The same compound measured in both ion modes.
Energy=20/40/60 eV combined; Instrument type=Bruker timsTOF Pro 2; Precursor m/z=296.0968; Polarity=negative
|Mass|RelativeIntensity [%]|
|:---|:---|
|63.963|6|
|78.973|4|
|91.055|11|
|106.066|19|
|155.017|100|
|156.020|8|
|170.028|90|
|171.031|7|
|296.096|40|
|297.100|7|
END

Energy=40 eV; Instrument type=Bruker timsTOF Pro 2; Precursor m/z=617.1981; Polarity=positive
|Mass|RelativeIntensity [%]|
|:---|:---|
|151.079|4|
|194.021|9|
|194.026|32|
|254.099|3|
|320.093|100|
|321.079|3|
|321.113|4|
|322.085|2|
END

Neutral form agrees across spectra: 297.1041 from 296.0968 as [M-H]-, 297.1044 from 617.1981 as [2M+Na]+.
Composition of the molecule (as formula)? C14H19NO4S
Main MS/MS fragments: from the [2M+Na]+ precursor, 320.093 C14H19NNaO4S+, 194.026 C7H9NNaO2S+
Resolved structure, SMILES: Cc1ccc(S(=O)(=O)NC2(C(=O)O)CCCCC2)cc1
Compound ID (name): 1-(4-methylbenzenesulfonamido)cyclohexane-1-carboxylic acid
